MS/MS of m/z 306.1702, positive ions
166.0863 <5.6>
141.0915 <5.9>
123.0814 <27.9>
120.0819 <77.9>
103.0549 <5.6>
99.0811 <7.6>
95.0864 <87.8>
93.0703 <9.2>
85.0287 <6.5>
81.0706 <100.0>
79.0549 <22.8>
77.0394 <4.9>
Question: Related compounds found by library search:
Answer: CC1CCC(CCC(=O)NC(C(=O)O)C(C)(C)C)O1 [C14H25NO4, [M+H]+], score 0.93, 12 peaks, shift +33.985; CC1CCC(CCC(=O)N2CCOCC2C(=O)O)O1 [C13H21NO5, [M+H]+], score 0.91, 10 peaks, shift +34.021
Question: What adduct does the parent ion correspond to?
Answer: [M+H]+
Question: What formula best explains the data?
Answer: C17H23NO4
Question: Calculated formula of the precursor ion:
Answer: C17H24NO4+
Question: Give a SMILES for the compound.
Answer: CC1CCC(CCC(=O)NC(Cc2ccccc2)C(=O)O)O1
Question: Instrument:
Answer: Bruker timsTOF Pro 2
Question: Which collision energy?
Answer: 40 eV
Question: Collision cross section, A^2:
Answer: 171.3
